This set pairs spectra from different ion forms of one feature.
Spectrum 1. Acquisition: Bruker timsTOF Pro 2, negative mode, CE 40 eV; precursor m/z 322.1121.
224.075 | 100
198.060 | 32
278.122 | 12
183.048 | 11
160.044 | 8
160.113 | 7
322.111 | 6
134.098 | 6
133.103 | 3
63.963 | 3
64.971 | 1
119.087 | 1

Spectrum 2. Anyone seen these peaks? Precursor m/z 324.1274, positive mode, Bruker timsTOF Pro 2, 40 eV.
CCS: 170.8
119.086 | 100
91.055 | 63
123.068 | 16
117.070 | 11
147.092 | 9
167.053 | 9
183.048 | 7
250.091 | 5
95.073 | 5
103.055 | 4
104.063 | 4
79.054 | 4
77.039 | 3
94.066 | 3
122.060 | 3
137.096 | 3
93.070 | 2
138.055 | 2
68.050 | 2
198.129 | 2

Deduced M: 323.1194 from 322.1121 as [M-H]-; 323.1201 from 324.1274 as [M+H]+.
- Empirical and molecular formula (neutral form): C16H21NO4S
- Which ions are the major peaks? from the [M-H]- precursor, 278.122 C15H20NO2S-; 224.075 C11H14NO2S-; 198.060 C9H12NO2S-; 183.048 C9H11O2S-; 160.044 C6H10NO2S-
- Connectivity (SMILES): c1ccc(S(=O)(=O)N2C3CCC2C(C(=O)O)C3)cc1C(C)C
